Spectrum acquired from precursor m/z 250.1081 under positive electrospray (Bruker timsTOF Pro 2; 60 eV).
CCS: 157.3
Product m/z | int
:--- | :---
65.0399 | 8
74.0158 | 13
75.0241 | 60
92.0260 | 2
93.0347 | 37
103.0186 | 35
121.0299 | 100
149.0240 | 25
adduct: [M+H]+
precursor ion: C13H16NO4+
formula: C13H15NO4
rdbe: 7
smiles: CC1CN(C(=O)c2ccc(C(=O)O)cc2)CCO1
name: 4-(2-methylmorpholine-4-carbonyl)benzoic acid
